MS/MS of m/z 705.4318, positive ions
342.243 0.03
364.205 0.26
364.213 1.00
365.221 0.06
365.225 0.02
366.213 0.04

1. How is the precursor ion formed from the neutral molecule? [2M+Na]+
2. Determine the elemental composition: C19H27N5O
3. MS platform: Bruker timsTOF Pro 2
4. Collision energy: 20 eV
5. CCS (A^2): 258.5
